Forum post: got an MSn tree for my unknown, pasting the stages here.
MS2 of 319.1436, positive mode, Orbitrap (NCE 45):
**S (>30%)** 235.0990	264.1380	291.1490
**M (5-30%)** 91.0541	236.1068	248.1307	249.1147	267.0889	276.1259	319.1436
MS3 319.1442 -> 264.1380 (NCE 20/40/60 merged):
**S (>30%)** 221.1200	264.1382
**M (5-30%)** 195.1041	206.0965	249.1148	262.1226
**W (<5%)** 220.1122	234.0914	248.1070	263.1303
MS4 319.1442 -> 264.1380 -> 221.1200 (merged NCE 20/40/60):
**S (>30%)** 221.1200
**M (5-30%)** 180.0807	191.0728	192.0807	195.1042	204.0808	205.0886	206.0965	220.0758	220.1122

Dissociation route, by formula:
C20H19N2O2+ -(C2HNO)-> C18H18NO+ -(C2H3O)-> C16H15N+
What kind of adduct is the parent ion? [M+H]+. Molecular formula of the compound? C20H18N2O2. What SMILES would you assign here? COc1cccc(-c2cc(C(=O)NC3CC3)c3ccccc3n2)c1.
